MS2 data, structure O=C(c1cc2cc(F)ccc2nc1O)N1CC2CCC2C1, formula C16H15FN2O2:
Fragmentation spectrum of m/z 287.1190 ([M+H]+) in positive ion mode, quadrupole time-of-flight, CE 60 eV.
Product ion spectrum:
134.0407 (I=100) (C8H5FN+)
107.0297 (I=43)
146.0410 (I=19) (C9H5FN+)
190.0310 (I=9) (C10H5FNO2+)
126.0346 (I=7)
154.0404 (I=3)
162.0357 (I=2) (C9H5FNO+)
